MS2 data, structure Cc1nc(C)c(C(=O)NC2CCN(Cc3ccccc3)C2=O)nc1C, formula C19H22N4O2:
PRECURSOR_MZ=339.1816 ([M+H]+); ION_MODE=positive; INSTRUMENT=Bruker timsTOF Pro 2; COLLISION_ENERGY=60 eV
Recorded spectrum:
{"productMz": [80.0505,91.0549,121.0768],
 "int": [0.409,1.000,0.212],
 "ann": ["C5H6N+","C7H7+","C7H9N2+"]}
